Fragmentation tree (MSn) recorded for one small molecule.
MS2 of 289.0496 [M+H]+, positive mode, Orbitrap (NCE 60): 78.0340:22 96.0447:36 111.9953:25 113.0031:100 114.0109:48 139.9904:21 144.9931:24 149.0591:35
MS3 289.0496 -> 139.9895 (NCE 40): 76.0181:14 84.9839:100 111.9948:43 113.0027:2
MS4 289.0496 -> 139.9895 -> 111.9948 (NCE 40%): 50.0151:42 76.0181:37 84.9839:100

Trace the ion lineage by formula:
C13H10ClN4O2+ -(C7H7N3O)-> C6H3ClNO+ -(CO)-> C5H3ClN+
Question: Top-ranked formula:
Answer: C13H9ClN4O2
Question: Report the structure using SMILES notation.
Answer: O=C(Nc1ccc2[nH]c(=O)[nH]c2c1)c1ccncc1Cl
